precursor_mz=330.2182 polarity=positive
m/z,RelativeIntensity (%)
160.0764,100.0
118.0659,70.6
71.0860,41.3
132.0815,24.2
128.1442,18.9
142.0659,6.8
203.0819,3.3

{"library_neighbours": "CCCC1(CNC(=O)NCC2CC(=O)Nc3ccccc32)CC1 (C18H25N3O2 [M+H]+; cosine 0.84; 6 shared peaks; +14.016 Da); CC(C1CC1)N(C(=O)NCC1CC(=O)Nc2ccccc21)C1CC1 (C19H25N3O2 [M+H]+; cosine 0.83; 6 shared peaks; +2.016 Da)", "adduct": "[M+H]+", "formula": "C19H27N3O2", "smiles": "CC(C)C(C)N(C(=O)NCC1CC(=O)Nc2ccccc21)C1CC1", "instrument": "Bruker timsTOF Pro 2", "collision_energy": "40 eV", "ccs": "180.2"}
